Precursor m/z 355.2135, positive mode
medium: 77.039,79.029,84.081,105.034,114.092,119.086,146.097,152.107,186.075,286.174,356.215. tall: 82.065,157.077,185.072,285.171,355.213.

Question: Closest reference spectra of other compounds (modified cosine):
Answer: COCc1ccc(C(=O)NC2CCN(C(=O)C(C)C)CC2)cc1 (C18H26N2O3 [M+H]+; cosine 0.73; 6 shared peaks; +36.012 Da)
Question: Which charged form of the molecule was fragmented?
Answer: [M+H]+
Question: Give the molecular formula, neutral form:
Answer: C20H26N4O2
Question: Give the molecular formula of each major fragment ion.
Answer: 285.171 C16H21N4O+; 185.072 C11H9N2O+; 157.077 C10H9N2+
Question: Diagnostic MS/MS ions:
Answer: 105.034 = benzoyl, 84.081 = tetrahydropyridinium (piperidine type), 77.039 = phenyl
Question: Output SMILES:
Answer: CC(C)C(=O)N1CCC(NC(=O)c2ccc(Cn3cccn3)cc2)CC1
Question: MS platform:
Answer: Bruker timsTOF Pro 2
Question: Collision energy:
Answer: 20/40/60 eV combined
Question: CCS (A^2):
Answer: 179.0
